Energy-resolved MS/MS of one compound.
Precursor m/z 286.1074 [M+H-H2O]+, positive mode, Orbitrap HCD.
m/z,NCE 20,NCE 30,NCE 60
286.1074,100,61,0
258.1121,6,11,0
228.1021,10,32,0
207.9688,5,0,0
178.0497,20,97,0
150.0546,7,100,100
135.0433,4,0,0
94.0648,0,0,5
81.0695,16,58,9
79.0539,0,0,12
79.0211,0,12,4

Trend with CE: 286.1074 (C16H16NO4+) dominant early, 150.0546 (C8H8NO2+) dominant late.
- Exercise: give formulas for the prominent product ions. 258.1121 C15H16NO3+, 228.1021 C14H14NO2+, 178.0497 C9H8NO3+, 150.0546 C8H8NO2+, 81.0695 C6H9+, 79.0539 C6H7+
- Proposed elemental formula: C16H17NO5
- Structure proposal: Cc1cc2c(cc1NC(=O)C1CC=CCC1C(=O)O)OCO2
- State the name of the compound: 6-[(6-methyl-1,3-benzodioxol-5-yl)carbamoyl]cyclohex-3-ene-1-carboxylic acid
